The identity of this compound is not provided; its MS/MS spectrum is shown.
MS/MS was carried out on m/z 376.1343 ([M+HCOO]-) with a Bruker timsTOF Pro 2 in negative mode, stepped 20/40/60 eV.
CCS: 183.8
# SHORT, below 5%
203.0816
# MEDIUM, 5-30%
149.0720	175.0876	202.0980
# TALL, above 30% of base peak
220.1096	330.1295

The [M+HCOO]- assignment implies a neutral mass of 376.1343 - 44.9982 = 331.1361 Da.
53 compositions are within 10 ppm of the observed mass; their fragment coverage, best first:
C10H21N9S2 -0.1 ppm, 100%
C15H15F2N7 +1.2 ppm, 100%
C17H21N3O2S +2.0 ppm, 100%
Coverage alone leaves C17H21N3O2S and C10H21N9S2 tied. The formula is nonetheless C17H21N3O2S (+2.0 ppm, RDBE 9).
Fragment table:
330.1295 C17H20N3O2S-, loss of formic acid from the adduct (CH2O2)
220.1096 C11H14N3O2-, loss of C7H8O2S
203.0816 C11H11N2O2-, loss of C7H11NO2S
202.0980 C11H12N3O-, loss of C7H10O3S
175.0876 C10H11N2O-, loss of C8H11NO3S
149.0720 C8H9N2O-, loss of C10H13NO3S
Conclusion: 2-methyl-5-[(1-{[2-(thiophen-2-yl)ethyl]carbamoyl}ethyl)amino]benzamide, C17H21N3O2S, Cc1ccc(NC(C)C(=O)NCCc2cccs2)cc1C(N)=O.
Stereochemistry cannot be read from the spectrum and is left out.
